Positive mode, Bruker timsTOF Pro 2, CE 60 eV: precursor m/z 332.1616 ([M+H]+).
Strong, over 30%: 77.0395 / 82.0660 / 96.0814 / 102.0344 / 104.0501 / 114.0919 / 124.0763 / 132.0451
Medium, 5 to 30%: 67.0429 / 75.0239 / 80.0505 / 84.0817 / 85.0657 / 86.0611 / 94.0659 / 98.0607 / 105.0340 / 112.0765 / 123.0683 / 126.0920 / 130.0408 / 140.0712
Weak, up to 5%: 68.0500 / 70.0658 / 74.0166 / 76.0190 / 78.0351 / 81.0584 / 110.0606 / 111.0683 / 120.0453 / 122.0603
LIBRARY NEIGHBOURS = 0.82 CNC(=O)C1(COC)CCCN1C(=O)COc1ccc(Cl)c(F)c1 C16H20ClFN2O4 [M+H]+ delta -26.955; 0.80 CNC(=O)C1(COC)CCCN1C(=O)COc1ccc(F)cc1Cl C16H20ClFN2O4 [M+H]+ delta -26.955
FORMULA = C17H21N3O4
SMILES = c1ccc(C#N)c(OCC(=O)N2CCCC2(COC)C(=O)NC)c1
NAME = 1-[2-(2-cyanophenoxy)acetyl]-2-(methoxymethyl)-N-methylpyrrolidine-2-carboxamide
